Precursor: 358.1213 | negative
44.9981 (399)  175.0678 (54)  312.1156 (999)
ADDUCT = [M+HCOO]-
FORMULA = C17H16FN3O2
FRAGMENTS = 312.1156 C17H15FN3O2-, 175.0678 C10H8FN2-
SMILES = Cn1nc(-c2ccc(F)cc2)cc1C(=O)NCCc1ccoc1
INSTRUMENT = Orbitrap ID-X
COLLISION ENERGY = NCE 15
